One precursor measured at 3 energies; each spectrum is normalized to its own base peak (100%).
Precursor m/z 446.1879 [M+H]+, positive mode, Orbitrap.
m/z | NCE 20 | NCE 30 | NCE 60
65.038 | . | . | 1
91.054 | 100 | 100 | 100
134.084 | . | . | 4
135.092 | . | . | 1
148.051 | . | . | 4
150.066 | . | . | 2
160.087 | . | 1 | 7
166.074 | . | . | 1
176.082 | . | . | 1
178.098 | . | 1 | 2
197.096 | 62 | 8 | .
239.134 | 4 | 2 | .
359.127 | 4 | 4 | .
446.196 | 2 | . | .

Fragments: 197.096 C14H13O+, 91.054 C7H7+
Formula: C26H24FN3O3
Smiles: O=C(O)c1cnc(CN(Cc2ccc(F)cc2)Cc2ccc(OCc3ccccc3)cc2)[nH]1
